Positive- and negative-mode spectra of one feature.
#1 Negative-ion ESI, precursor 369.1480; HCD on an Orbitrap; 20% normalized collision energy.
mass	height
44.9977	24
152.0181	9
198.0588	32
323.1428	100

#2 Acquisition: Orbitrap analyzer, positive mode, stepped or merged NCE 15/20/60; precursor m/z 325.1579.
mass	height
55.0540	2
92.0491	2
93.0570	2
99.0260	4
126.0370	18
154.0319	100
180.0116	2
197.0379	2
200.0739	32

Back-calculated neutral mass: 324.1498 from 369.1480 as [M+HCOO]-; 324.1506 from 325.1579 as [M+H]+.
Q: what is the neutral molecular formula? C16H24N2O3S. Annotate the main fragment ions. from the [M+HCOO]- precursor, 323.1428 C16H23N2O3S-; 198.0588 C9H12NO2S-; 44.9977 CHO2-. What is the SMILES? CCOC(=O)c1c(NC(=O)NC2CCCCC2)sc(C)c1C. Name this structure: ethyl 2-{[(cyclohexylamino)carbonyl]amino}-4,5-dimethyl-3-thiophenecarboxylate.
